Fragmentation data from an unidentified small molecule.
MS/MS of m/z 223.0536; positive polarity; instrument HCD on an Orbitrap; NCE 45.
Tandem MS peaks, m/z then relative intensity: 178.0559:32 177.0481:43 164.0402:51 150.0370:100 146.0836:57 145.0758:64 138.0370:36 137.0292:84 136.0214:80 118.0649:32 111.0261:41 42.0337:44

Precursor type [M+H]+; M(neutral) = 223.0536 - 1.0073 = 222.0463 Da.
The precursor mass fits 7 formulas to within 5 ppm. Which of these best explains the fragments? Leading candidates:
C10H10N2O2S +0.1 ppm, 100%
C8H4F2N6 -1.0 ppm, 7%
C10H7F5 -2.1 ppm, 0%
C18H6 -2.8 ppm, 0%
C5H11ClN6S +4.0 ppm, 7%
Anyone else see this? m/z 164.0402 fits C8H8N2S+ from C10H10N2O2S but nothing from C8H4F2N6.
Consensus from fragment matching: C10H10N2O2S (+0.1 ppm error, RDBE 7).
How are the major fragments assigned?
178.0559 C9H10N2S+, loss of CHO2
177.0481 C9H9N2S+, loss of formic acid (or H2O + CO) (CH2O2)
164.0402 C8H8N2S+, loss of C2H3O2
These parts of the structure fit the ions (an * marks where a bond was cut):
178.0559 *c1cc(C)c(-c2cnn(C)c2)s1
177.0481 *c1cc(C)c(-c2cnn(C)c2)s1
The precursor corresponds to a C10H10N2O2S species with structure Cc1cc(C(=O)O)sc1-c1cnn(C)c1.
